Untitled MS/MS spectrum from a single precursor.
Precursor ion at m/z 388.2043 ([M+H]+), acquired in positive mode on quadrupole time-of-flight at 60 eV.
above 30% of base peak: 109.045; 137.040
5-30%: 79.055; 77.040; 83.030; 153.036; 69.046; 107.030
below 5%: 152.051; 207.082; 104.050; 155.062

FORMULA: C21H26FN3O3
SMILES: O=C(NC1CC(Cn2cccn2)CC1O)c1ccc(F)c(COCC2CC2)c1
